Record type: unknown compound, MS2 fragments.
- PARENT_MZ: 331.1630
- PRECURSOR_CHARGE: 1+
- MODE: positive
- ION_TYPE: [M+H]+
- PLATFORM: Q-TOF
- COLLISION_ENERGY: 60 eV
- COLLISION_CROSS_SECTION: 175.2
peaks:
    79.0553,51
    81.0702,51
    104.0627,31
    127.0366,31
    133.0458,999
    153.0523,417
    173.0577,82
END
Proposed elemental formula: C16H21F3N2O2. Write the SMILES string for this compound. CC(NC(=O)NC1CCC(O)CC1)c1ccc(C(F)(F)F)cc1.
